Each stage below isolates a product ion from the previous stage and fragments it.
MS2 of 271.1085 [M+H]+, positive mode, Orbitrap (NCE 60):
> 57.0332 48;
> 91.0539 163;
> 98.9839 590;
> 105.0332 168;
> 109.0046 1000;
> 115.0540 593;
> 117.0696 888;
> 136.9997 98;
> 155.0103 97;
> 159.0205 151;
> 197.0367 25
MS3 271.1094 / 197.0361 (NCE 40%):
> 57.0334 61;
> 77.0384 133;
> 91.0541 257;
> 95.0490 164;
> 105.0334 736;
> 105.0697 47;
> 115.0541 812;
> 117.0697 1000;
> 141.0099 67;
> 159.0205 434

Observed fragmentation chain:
C13H20O4P+, minus C4H10O gives C9H10O3P+
- Which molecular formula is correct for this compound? C13H19O4P
- Which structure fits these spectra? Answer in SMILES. CCOP(=O)(OCC)C(C)C(=O)c1ccccc1
